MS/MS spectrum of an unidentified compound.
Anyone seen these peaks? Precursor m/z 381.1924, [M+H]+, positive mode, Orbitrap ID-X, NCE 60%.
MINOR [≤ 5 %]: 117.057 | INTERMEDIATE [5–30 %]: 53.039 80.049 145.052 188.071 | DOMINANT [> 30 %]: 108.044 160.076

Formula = C21H24N4O3
Smiles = [nH]1cc(CC(=O)N2CCN(C(=O)c3cccn3C)CC2)c2cc(OC)ccc12
